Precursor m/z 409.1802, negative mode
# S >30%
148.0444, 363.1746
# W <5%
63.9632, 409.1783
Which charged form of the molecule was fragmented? [M+HCOO]-. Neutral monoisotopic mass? 364.1821. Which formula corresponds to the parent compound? C19H28N2O3S. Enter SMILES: O=C(NCc1ccc(C2CCCCC2)cc1)N1CCCS(=O)(=O)CC1. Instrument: Bruker timsTOF Pro 2. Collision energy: stepped 20/40/60 eV. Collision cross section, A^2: 203.5.
